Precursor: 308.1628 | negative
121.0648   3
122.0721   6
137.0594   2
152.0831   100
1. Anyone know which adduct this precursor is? [M-H]-
2. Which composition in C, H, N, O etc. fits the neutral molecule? C15H23N3O4
3. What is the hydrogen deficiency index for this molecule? 6
4. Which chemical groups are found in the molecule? carboxylic acid, methoxy, pyrimidine
5. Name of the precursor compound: 3-{[2-(methoxymethyl)-6-methylpyrimidin-4-yl]amino}-2-(oxan-4-yl)propanoic acid
6. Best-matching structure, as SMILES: COCc1nc(C)cc(NCC(C(=O)O)C2CCOCC2)n1
7. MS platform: Bruker timsTOF Pro 2
8. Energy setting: 40 eV
9. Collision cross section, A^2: 181.5
